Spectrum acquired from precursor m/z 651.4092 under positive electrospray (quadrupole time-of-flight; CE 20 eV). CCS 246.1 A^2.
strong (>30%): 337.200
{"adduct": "[2M+Na]+", "neutral_mass": "314.2107", "formula": "C18H26N4O", "rdbe": "8"}
